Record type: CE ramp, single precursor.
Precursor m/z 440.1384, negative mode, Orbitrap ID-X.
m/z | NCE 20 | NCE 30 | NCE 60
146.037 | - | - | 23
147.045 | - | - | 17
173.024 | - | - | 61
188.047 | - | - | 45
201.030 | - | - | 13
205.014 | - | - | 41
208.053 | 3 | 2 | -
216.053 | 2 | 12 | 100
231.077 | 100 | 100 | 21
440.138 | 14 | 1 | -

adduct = [M-H]-
fragments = 231.077 C12H11N2O3-
formula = C23H24ClN3O4
smiles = COc1ccc(-c2ccc(=O)n(CCCC(=O)Nc3cccc(Cl)c3C)n2)cc1OC
